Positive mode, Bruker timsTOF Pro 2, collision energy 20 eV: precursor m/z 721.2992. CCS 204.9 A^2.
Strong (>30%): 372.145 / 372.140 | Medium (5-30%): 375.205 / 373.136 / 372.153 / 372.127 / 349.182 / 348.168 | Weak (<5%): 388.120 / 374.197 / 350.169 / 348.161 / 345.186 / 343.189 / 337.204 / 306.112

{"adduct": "[2M+Na]+", "formula": "C19H19N5O2", "precursor_ion": "C38H38N10NaO4+"}
